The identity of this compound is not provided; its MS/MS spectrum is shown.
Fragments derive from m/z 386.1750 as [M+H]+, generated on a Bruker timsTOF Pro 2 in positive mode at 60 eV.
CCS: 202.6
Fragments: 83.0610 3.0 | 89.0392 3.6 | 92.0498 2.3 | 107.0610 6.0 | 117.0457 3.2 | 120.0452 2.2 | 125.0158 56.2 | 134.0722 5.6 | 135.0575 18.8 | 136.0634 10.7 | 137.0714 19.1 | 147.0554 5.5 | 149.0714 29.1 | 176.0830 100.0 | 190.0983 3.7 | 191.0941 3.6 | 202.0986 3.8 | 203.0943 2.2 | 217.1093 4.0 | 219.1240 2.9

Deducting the [M+H]+ adduct from the precursor gives 386.1750 - 1.0073 = 385.1677 Da.
formula_candidates=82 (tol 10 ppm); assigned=C20H24ClN5O; error=+2.0 ppm; rdbe=11
Candidate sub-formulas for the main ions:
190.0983 C10H12N3O+, loss of C10H13ClN2
149.0714 C8H9N2O+, loss of C12H16ClN3
147.0554 C8H7N2O+, loss of C12H18ClN3
125.0158 C7H6Cl+, loss of C13H19N5O; chlorobenzyl
89.0392 C7H5+, loss of C13H20ClN5O
Fragment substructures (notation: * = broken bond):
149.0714 *c1nc(*)c2c(C)c(C)oc2n1
147.0554 *c1nc(*)c2c(C)c(C)oc2n1
125.0158 *Cc1ccc(Cl)cc1
89.0392 *Cc1ccc(*)cc1
Structure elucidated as c1cc(Cl)ccc1CN1CCN(Cc2nc(N)c3c(C)c(C)oc3n2)CC1; its formula is C20H24ClN5O.
